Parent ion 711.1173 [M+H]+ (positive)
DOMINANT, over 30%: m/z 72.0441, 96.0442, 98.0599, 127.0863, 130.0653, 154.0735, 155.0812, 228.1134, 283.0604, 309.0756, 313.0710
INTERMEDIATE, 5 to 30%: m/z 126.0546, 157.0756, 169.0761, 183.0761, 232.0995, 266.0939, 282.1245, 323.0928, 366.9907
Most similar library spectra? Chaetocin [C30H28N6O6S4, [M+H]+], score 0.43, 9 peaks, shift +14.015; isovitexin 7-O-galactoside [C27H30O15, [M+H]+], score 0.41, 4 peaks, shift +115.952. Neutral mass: 710.1110. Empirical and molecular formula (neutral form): C31H30N6O6S4. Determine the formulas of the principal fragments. 282.1245 C16H16N3O2+, 183.0761 C8H11N2O3+, 155.0812 C7H11N2O2+, 130.0653 C9H8N+, 127.0863 C6H11N2O+, 72.0441 C3H6NO+. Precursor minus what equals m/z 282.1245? C15H15N3O4S4. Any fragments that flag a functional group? 130.0653 = indolylmethyl (quinolinium). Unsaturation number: 20. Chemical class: Indoles and derivatives / Pyrroloindoles. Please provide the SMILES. CN1C(=O)C2(Cc3cn(C45CC67SSC(CO)(C(=O)N6C4Nc4ccccc45)N(C)C7=O)c4ccccc34)SSC1(CO)C(=O)N2C. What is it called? Chetomin. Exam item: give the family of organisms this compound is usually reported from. Chaetomiaceae. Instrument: Orbitrap ID-X. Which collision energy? NCE 60%.
